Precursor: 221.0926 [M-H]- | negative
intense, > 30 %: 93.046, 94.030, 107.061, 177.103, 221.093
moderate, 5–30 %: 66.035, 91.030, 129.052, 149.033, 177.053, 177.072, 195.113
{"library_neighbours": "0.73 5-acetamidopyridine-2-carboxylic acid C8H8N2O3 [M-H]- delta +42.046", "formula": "C11H14N2O3", "rdbe": "6", "groups": "carboxylic acid; alcohol; pyridine; pyrrolidine", "name": "2-[2-(hydroxymethyl)pyrrolidin-1-yl]pyridine-4-carboxylic acid", "smiles": "C1CCC(CO)N1c1cc(C(=O)O)ccn1", "instrument": "Orbitrap ID-X, MSn scans merged into one pseudo-MS2", "collision_energy": "NCE 20/30/40/60 merged"}
